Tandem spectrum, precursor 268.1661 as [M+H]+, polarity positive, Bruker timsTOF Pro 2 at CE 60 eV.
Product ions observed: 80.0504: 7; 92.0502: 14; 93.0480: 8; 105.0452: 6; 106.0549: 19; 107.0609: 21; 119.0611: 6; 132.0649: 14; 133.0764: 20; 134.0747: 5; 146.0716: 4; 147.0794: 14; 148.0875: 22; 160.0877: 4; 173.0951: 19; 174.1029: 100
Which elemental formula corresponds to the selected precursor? C13H22N3O3+
Exercise: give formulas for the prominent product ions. 174.1029 C10H12N3+, 148.0875 C8H10N3+, 119.0611 C7H7N2+, 107.0609 C6H7N2+, 106.0549 C6H6N2+, 105.0452 C6H5N2+, 92.0502 C6H6N+, 80.0504 C5H6N+
What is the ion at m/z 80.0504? C5H6N+
Name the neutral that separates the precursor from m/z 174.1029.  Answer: C3H10O3
Molecular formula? C13H21N3O3
Detected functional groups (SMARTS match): alcohol, methoxy, aniline nitrogen, pyrrolidine, pyrimidine
Structure, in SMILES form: c1(COC)nc(C)cc(N2CC(OC)CC2CO)n1
